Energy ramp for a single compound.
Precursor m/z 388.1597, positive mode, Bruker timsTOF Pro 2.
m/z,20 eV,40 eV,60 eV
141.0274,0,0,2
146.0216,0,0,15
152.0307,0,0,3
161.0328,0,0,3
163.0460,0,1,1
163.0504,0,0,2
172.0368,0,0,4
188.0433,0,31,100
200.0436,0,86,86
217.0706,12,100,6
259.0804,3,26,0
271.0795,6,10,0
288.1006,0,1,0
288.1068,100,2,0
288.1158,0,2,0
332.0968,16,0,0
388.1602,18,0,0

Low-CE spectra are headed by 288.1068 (C11H13F3N5O+); high-CE spectra are headed by 188.0433 (C7H5F3N3+).
- Precursor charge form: [M+H]+
- What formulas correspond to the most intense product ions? 332.0968 C12H13F3N5O3+, 288.1068 C11H13F3N5O+, 259.0804 C10H10F3N4O+, 217.0706 C8H8F3N4+, 200.0436 C8H5F3N3+, 188.0433 C7H5F3N3+
- Write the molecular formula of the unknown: C16H20F3N5O3
- Propose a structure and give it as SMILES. CC(C)(C)OC(=O)NCCC(=O)NCc1nnc2ccc(C(F)(F)F)cn12
